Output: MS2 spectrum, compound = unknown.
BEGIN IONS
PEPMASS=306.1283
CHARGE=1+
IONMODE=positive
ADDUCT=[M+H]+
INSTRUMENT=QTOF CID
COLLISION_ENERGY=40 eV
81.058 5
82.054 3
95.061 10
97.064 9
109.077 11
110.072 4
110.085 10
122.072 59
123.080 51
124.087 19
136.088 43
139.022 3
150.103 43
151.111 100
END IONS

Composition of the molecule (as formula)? C15H19N3O2S. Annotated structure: COc1ccc(S(=O)Cc2nnc(C3CCC3)n2C)cc1.
